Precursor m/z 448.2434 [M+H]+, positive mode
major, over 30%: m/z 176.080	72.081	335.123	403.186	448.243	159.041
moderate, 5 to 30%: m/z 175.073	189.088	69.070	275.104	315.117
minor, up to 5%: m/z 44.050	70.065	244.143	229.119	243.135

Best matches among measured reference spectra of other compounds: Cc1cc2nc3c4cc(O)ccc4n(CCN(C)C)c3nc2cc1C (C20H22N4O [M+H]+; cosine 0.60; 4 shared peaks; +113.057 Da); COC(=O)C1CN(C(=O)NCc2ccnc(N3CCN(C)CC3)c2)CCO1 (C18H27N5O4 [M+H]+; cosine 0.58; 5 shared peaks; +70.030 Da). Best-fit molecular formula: C22H28F3N7. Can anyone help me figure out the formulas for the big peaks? 403.186 C20H22F3N6+, 335.123 C15H14F3N6+, 315.117 C15H13F2N6+, 72.081 C4H10N+, 69.070 C5H9+. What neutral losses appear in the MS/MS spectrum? C2H7N (dimethylamine or ethylamine) to 403.186. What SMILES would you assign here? CC(C1CC1)n1cnc2c(NCc3cccc(C(F)(F)F)c3)nc(NCCN(C)C)nc21. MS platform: Orbitrap ID-X, MSn scans merged into one pseudo-MS2. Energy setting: NCE 20/30/40/60 merged.
